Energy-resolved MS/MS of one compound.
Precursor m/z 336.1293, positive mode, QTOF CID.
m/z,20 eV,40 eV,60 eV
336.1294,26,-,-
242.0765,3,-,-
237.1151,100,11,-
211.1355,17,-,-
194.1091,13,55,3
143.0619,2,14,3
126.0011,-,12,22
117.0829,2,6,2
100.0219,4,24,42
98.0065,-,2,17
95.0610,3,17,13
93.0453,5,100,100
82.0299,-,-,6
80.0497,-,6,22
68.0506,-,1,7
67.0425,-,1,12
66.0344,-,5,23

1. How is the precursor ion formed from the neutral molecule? [M+H]+
2. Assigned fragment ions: 237.1151 C11H14FN4O+, 211.1355 C10H16FN4+, 194.1091 C10H13FN3+, 143.0619 C6H8FN2O+, 126.0011 C5H4NOS+, 100.0219 C4H6NS+, 80.0497 C5H6N+, 67.0425 C4H5N+
3. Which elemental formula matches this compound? C15H18FN5OS
4. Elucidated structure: O=C(NCC1CC(F)CN1Cc1cncnc1)Nc1ccsc1
